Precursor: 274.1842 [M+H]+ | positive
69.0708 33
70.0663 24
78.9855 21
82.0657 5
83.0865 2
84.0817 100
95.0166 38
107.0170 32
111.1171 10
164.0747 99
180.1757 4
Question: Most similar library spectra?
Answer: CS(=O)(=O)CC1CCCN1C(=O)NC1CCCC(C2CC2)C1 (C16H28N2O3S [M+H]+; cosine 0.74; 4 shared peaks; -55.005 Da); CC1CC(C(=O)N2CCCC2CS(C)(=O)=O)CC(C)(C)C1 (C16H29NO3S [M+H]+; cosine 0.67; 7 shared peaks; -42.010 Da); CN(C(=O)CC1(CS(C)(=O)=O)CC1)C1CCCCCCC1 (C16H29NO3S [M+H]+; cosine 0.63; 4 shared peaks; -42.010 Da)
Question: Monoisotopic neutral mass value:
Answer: 273.1763
Question: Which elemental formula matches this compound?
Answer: C14H27NO2S
Question: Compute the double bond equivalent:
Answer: 2
Question: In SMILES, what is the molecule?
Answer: CCC1CCC(N(CCS(C)(=O)=O)C2CC2)CC1
Question: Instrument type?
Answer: Bruker timsTOF Pro 2
Question: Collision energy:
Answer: 40 eV
Question: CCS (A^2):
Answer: 164.0
